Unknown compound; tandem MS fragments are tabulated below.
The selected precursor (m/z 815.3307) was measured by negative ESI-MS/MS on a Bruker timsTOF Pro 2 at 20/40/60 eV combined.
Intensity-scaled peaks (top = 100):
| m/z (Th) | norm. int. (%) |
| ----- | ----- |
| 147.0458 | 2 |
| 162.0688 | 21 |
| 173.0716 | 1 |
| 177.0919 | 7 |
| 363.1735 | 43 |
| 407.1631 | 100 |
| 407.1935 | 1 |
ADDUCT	[2M-H]-
NEUTRAL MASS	408.1685
FRAGMENTS	407.1631 C23H23N2O5-; 177.0919 C11H13O2-
FORMULA	C23H24N2O5
RDBE	13
NAME	2-[6,7-dimethoxy-2-(1-methyl-1H-indole-4-carbonyl)-1,2,3,4-tetrahydroisoquinolin-1-yl]acetic acid
SMILES	COc1cc2c(cc1OC)C(CC(=O)O)N(C(=O)c1cccc3c1ccn3C)CC2
